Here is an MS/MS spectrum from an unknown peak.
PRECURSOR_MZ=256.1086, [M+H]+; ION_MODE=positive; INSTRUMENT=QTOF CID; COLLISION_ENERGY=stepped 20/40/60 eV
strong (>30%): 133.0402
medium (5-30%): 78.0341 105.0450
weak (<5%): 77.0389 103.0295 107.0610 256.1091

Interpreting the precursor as [M+H]+ gives M = 256.1086 - 1.0073, i.e. 255.1013 Da.
formula_candidates=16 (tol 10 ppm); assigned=C14H13N3O2; error=+2.1 ppm; rdbe=10
Assign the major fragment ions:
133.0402 C7H5N2O+, loss of C7H9NO
105.0450 C6H5N2+, loss of C8H9NO2
78.0341 C5H4N+, loss of C9H10N2O2
Suggested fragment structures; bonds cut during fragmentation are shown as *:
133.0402 *C(=O)c1cc(C#N)cn1C
105.0450 *c1cc(C#N)cn1C
78.0341 *c1cc(*)n(C)c1
Final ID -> Cc1cccc(O)c1NC(=O)c1cc(C#N)cn1C | C14H13N3O2
